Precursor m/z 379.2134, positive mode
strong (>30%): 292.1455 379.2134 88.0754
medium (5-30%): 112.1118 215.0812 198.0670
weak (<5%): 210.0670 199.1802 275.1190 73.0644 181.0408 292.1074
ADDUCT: [M+H]+
FORMULA: C19H27FN4O3
FRAGMENTS: 292.1455 C15H19FN3O2+; 210.0670 C9H9FN3O2+; 198.0670 C8H9FN3O2+; 112.1118 C7H14N+; 88.0754 C4H10NO+
SMILES: NC(=O)c1ccc(F)c(NC(=O)NCC2(N3CCOCC3)CCCCC2)c1
INSTRUMENT: Orbitrap ID-X
COLLISION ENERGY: NCE 20
